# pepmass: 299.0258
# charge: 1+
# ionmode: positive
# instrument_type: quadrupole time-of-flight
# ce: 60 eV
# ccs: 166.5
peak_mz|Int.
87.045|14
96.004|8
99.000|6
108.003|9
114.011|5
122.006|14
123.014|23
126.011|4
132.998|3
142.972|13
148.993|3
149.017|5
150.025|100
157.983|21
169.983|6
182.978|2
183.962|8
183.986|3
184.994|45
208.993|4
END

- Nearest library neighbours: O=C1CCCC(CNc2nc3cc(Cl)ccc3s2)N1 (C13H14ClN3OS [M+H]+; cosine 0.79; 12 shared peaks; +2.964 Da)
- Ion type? [M+H]+
- So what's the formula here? C12H11ClN2O3S
- Assigned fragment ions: 184.994 C7H6ClN2S+; 169.983 C7H5ClNS+; 150.025 C7H6N2S+; 149.017 C7H5N2S+; 87.045 C4H7O2+
- Translate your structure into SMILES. O=C(Nc1nc2cc(Cl)ccc2s1)C1COCCO1
